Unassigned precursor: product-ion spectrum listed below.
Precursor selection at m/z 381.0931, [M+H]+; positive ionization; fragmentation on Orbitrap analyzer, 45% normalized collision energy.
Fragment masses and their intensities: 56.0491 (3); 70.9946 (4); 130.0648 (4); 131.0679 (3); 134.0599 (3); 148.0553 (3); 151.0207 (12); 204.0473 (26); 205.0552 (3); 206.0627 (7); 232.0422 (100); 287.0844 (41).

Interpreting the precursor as [M+H]+ gives M = 381.0931 - 1.0073, i.e. 380.0858 Da.
Within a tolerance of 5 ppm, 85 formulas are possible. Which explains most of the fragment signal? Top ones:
C18H13FN6OS +0.7 ppm, 99%
C11H21N6O3PS2 +1.1 ppm, 99%
C17H20N2O4S2 -1.6 ppm, 99%
C15H14F2N6O2S -2.3 ppm, 99%
Coverage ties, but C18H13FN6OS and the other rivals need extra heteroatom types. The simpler C17H20N2O4S2 is right (-1.6 ppm; RDBE 9).
Sub-formulas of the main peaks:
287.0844 C15H15N2O2S+, loss of C2H6O2S
232.0422 C12H10NO2S+, loss of C5H11NO2S
206.0627 C11H12NOS+, loss of C6H9NO3S
204.0473 C11H10NOS+, loss of C6H11NO3S
70.9946 C3H3S+, loss of C14H18N2O4S
Cleaved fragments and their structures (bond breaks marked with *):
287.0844 *CCC(*)NC(=O)c1sc(-c2cccc(OC)c2)nc1C
232.0422 *C(=O)c1sc(-c2cccc(OC)c2)nc1C
206.0627 *c1sc(-c2cccc(OC)c2)nc1C
204.0473 *c1sc(-c2cccc(OC)c2)nc1C
This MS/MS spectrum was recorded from COc1cccc(-c2nc(C)c(C(=O)NC(CCSC)C(=O)O)s2)c1, which has the formula C17H20N2O4S2.
Based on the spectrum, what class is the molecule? Carboxylic acids and derivatives / Amino acids, peptides, and analogues
